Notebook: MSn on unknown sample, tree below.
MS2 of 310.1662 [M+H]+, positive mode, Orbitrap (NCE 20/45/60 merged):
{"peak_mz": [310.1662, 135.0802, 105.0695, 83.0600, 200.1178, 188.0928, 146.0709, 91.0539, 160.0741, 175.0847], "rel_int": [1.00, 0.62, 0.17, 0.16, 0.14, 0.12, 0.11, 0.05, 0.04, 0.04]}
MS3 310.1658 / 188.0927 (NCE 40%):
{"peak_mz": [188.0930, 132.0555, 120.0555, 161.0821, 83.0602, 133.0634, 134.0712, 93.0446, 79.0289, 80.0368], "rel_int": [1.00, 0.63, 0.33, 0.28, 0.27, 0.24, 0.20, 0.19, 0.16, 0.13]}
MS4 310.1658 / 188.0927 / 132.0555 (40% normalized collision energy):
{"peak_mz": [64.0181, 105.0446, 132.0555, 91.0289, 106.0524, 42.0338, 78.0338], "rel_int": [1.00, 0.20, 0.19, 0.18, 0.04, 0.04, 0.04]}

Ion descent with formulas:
C17H20N5O+, minus C8H10O gives C9H10N5+, minus C2H4N2 gives C7H6N3+
Q: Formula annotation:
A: C17H19N5O
Q: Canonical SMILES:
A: COc1cccc(CCNc2cc(-n3ccnc3C)ncn2)c1
